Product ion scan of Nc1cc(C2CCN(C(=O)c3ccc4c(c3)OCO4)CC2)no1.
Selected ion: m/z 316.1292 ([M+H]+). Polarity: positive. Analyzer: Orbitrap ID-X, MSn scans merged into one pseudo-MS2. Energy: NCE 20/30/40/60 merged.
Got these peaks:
HIGH (30-100%): 65.038 [C5H5+]; 149.023 [C8H5O3+]
MID (5-30%): 121.028 [C7H5O2+]; 316.129 [C16H18N3O4+]
LOW (0-5%): 63.023 [C5H3+]; 139.039; 151.086 [C8H11N2O+]
